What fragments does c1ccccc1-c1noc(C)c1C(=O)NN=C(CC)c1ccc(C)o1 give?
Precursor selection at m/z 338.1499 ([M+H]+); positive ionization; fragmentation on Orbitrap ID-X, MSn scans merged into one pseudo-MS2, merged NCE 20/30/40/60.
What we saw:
# major [above 30% of base peak]
51.0229 [C4H3+]; 77.0385 [C6H5+]; 95.0491; 121.0647 [C8H9O+]; 136.0756 [C8H10NO+]; 144.0443 [C9H6NO+]; 338.1496 [C19H20N3O3+]
# moderate [5-30%]
43.0179; 53.0385 [C4H5+]; 78.0338 [C5H4N+]; 91.0542; 96.0444; 105.0447 [C6H5N2+]; 108.0444 [C6H6NO+]; 116.0494 [C8H6N+]; 186.0549 [C11H8NO2+]
